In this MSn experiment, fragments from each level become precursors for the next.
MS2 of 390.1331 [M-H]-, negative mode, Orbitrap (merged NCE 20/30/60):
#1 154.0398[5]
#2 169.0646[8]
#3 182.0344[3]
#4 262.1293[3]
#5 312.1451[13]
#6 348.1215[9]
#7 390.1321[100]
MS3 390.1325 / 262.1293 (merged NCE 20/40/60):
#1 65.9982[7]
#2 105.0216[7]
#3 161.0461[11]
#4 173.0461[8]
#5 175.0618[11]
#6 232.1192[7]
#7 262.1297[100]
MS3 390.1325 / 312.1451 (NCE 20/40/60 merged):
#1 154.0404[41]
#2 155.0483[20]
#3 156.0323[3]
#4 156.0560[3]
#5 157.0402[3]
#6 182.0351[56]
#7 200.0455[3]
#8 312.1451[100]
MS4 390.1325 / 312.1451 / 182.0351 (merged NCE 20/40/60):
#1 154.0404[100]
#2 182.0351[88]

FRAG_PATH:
C18H21ClN5O3-, minus C6H5ClO gives C12H16N5O2-
C18H21ClN5O3-, minus C2H3ClO gives C16H18N5O2-, minus C6H14N2O gives C10H4N3O-
formula: C18H22ClN5O3
smiles: CC(=O)Nc1c(C(=O)N2CCN(CCO)CC2)cnn1-c1ccccc1Cl
